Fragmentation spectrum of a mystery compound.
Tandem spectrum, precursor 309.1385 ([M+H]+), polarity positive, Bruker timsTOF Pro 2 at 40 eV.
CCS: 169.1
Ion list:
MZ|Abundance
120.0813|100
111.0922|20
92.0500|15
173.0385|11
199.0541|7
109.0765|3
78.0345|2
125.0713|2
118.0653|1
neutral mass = 308.1307
formula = C14H20N4O2S
groups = sulfonamide, pyridine, pyrazole
smiles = S(=O)(=O)(NC(CC)c1ccccn1)c1c(C)nn(C)c1C
